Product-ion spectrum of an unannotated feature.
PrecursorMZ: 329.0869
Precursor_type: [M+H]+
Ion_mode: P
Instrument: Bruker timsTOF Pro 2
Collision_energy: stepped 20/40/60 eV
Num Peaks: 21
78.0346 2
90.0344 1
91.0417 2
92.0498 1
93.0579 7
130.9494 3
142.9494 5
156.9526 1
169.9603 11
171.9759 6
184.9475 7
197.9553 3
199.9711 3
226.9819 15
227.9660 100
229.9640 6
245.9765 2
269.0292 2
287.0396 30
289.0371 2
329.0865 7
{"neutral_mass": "328.0786", "precursor_ion": "C14H22BrN2O2+", "fragments": "287.0396 C11H16BrN2O2+, 227.9660 C8H7BrNO2+, 226.9819 C8H8BrN2O+, 184.9475 C6H4BrNO+, 171.9759 C6H7BrN+, 169.9603 C6H5BrN+, 93.0579 C6H7N+", "neutral_losses": "C3H6 (propene) to 287.0396", "formula": "C14H21BrN2O2", "smiles": "Cc1c(Br)cc(C(=O)N(C(C)C)C(C)C)c(=O)n1C", "name": "5-bromo-1,6-dimethyl-2-oxo-N,N-bis(propan-2-yl)-1,2-dihydropyridine-3-carboxamide"}
